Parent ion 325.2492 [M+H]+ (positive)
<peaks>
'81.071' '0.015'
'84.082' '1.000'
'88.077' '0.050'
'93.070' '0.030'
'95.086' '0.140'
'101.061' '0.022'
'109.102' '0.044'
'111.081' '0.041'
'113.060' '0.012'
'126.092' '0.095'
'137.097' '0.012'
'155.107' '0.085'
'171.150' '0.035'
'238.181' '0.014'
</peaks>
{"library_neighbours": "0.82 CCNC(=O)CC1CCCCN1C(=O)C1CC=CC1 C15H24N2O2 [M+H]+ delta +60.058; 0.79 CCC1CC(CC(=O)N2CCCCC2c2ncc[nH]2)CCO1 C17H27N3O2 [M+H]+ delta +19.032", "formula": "C18H32N2O3", "smiles": "CCNC(=O)CC1CCCCN1C(=O)CC1CCOC(CC)C1", "name": "N-ethyl-2-{1-[2-(2-ethyloxan-4-yl)acetyl]piperidin-2-yl}acetamide", "instrument": "Bruker timsTOF Pro 2", "collision_energy": "40 eV", "ccs": "184.9"}
